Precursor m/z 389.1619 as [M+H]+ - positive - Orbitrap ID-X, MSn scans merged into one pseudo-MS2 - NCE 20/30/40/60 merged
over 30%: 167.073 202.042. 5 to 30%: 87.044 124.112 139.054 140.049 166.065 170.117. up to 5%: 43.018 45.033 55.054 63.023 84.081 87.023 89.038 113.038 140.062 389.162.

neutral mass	388.1554
candidate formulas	C18H29Cl2F3O (-0.3 ppm), C15H20N10OS (+1.0 ppm), C21H25ClN2O3 (-1.9 ppm), C15H28F3N2O2PS (-3.9 ppm), C18H26ClFN2O4 (-4.9 ppm); 58 CHNOPSFCl formulas within 5 ppm
formula	C21H25ClN2O3
fragments	202.042 C12H9ClN+; 170.117 C9H16NO2+; 167.073 C12H9N+; 166.065 C12H8N+; 124.112 C8H14N+
groups	carboxylic acid; tertiary amine; benzene ring; pyridine; piperidine; aryl chloride
smiles	C(CCC(=O)O)N1CCC(OC(c2ccc(Cl)cc2)c2ccccn2)CC1
name	Bepotastine
